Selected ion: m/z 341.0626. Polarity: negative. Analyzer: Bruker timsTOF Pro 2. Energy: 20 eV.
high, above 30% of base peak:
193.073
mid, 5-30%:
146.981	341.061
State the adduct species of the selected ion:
[M-H]-
Empirical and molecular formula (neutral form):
C14H13ClF2N4O2
Suggested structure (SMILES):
C1(CNC(=O)c2c(F)ccc(F)c2Cl)CCC(c2ncn[nH]2)O1
